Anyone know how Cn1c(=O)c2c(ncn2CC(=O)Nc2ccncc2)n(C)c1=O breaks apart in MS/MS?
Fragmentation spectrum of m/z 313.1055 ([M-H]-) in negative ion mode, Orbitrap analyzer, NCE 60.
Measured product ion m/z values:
masses: [122.035, 136.051, 164.033, 179.056]
heights: [7, 13, 24, 100]
